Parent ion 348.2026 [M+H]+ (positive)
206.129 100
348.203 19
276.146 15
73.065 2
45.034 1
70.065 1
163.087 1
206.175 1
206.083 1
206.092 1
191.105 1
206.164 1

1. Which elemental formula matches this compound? C17H25N5O3
2. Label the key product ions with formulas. 276.146 C13H18N5O2+, 206.129 C11H16N3O+
3. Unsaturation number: 8
4. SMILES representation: CCOC(C)c1noc(CN2CCN(c3cncc(OC)c3)CC2)n1
5. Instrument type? Orbitrap ID-X
6. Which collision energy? NCE 20
